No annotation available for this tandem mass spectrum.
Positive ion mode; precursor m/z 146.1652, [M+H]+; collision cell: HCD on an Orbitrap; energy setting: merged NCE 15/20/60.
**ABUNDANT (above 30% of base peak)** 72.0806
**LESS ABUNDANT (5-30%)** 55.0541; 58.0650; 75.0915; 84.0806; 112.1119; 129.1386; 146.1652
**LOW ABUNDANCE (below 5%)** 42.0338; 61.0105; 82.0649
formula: C7H19N3
smiles: NCCCCNCCCN
name: spermidine
